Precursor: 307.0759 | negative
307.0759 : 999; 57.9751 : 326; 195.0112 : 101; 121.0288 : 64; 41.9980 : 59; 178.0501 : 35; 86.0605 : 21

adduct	[M-H]-
formula	C14H16N2O4S
diagnostic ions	41.9980 = cyanate
smiles	COC(=O)c1cccc(C(=O)NC(=S)N2CCOCC2)c1
instrument	Orbitrap ID-X
collision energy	NCE 20/45/60 merged
